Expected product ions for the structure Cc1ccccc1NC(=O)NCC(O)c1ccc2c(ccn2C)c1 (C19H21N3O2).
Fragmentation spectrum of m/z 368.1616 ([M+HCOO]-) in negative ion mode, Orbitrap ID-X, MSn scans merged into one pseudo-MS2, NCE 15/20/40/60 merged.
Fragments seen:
strong (>30%): 41.998 [CNO-] 44.998 215.082 [C12H11N2O2-] 322.155 [C19H20N3O2-]
medium (5-30%): 106.066 [C7H8N-] 187.088 [C11H11N2O-]
